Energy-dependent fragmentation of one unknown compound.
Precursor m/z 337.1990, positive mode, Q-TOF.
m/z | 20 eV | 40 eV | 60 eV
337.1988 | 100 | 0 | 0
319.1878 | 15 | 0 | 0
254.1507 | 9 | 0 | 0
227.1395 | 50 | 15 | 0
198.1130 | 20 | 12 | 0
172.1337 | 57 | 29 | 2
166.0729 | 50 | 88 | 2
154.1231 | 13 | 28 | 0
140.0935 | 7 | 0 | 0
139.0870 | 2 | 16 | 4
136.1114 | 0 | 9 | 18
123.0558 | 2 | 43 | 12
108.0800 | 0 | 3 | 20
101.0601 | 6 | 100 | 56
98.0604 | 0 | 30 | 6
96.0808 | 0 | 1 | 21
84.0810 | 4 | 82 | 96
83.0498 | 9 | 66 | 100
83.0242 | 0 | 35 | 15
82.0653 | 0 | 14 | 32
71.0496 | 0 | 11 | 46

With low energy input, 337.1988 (C15H25N6O3+) is the prominent product ion; with high energy input, 83.0498 (C5H7O+) is.
Precursor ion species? [M+H]+
Peak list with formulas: 319.1878 C15H23N6O2+; 227.1395 C11H19N2O3+; 198.1130 C10H16NO3+; 172.1337 C9H18NO2+; 166.0729 C6H8N5O+; 154.1231 C9H16NO+; 139.0870 C7H11N2O+; 136.1114 C9H14N+
Molecular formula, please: C15H24N6O3
Assigned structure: CC1(C)CN(C(=O)NCc2nnnn2C2CC2)CC2(CCOC2)O1
Library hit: N-[(1-cyclopropyl-1H-1,2,3,4-tetrazol-5-yl)methyl]-7,7-dimethyl-2,6-dioxa-9-azaspiro[4.5]decane-9-carboxamide
